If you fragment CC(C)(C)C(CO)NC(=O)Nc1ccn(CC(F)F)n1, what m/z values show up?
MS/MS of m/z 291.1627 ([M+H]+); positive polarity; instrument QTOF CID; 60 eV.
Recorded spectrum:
	81.045 44
	83.048 56
	106.040 29
	111.036 38
	128.063 45
	148.068 30
	154.041 100
	174.048 57
